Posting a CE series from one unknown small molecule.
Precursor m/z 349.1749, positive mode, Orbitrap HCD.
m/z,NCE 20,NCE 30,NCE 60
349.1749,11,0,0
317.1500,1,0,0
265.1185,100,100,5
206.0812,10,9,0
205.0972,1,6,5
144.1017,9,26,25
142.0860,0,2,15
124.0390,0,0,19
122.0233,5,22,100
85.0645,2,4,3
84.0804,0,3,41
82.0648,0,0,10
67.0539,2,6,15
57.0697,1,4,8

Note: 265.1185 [C13H17N2O4+] is the top peak at low CE, replaced by 122.0233 [C6H4NO2+] once the energy is high.
Adduct	[M+H]+
Fragments	265.1185 C13H17N2O4+, 206.0812 C11H12NO3+, 144.1017 C7H14NO2+, 142.0860 C7H12NO2+, 124.0390 C6H6NO2+, 122.0233 C6H4NO2+, 84.0804 C5H10N+, 82.0648 C5H8N+
Formula	C18H24N2O5
Smiles	COC(=O)C1CCCCN1C(=O)c1ccc(OC2CCOCC2)nc1
Name	methyl 1-[6-(oxan-4-yloxy)pyridine-3-carbonyl]piperidine-2-carboxylate
